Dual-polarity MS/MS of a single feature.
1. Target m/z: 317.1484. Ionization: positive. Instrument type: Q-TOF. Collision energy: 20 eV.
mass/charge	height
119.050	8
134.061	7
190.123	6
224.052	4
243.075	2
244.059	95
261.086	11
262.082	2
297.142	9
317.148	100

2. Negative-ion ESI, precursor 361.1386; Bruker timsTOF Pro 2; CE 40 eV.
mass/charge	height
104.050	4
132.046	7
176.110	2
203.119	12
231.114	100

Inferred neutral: 316.1411 from 317.1484 as [M+H]+; 316.1404 from 361.1386 as [M+HCOO]-
{"formula": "C15H19F3N2O2", "fragments": "from the [M+H]+ precursor, 297.142 C15H19F2N2O2+, 261.086 C11H12F3N2O2+, 244.059 C11H9F3NO2+, 224.052 C11H8F2NO2+, 119.050 C8H7O+", "smiles": "CCC(C)NC(=O)c1cccc(CNC(=O)CC(F)(F)F)c1"}
